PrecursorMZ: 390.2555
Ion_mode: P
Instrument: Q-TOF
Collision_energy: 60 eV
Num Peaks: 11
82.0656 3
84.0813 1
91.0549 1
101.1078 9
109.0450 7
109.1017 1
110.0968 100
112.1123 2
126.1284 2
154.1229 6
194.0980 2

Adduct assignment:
[M+H]+
Neutral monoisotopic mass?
389.2479
What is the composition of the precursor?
C22H33FN3O2+
Interpreted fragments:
154.1229 C9H16NO+; 110.0968 C7H12N+; 109.0450 C7H6F+; 101.1078 C5H13N2+; 82.0656 C5H8N+
Ion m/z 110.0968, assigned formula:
C7H12N+
m/z 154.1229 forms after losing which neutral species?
C13H17FN2O
Key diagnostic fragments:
109.0450 = fluorobenzyl
Neutral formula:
C22H32FN3O2
Double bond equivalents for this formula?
8
Can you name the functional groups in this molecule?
amide; secondary amine; benzene ring; piperidine; aryl fluoride
Propose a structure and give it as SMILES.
CC(CC(=O)N1CCCN(C(=O)Cc2cccc(F)c2)CC1)C1CCCNC1
